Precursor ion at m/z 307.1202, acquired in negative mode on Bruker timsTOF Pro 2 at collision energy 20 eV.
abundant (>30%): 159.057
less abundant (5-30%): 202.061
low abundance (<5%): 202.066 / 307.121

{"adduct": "[M-H]-", "candidate_formulas": "C9H18ClFN8O (-0.4 ppm), C17H16N4O2 (+0.5 ppm), C10H21F4N2O2P (-0.7 ppm), C14H22F2O3S (+5.5 ppm); 36 CHNOPSFCl formulas within 10 ppm", "formula": "C17H16N4O2", "precursor_ion": "C17H15N4O2-", "groups": "urea; benzene ring; pyridine", "smiles": "O=C(NCCc1ccncc1)Nc1cc(-c2ccccc2)on1"}
